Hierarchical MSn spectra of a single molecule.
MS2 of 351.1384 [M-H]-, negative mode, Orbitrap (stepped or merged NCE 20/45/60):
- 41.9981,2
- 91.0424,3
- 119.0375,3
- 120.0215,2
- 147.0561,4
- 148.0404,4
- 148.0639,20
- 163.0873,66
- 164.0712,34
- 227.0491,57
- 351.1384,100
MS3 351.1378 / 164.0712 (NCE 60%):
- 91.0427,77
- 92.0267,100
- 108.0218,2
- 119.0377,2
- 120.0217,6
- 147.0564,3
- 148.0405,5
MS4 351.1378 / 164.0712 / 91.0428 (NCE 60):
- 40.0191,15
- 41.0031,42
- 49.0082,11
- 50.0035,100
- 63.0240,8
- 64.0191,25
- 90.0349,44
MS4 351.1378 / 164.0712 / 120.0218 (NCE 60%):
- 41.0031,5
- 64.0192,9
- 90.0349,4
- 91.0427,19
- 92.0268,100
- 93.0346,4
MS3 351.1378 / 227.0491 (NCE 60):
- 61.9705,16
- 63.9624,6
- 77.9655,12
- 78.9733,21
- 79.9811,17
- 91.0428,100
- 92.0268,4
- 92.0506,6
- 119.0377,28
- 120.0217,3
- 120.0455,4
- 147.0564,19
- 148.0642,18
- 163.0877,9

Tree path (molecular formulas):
C17H23N2O4S-, minus C8H12O gives C9H11N2O3S-
Top-ranked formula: C17H24N2O4S
Tentative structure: CN(C)C(=O)c1ccc(S(=O)(=O)NC(=O)C2C(C)(C)C2(C)C)cc1
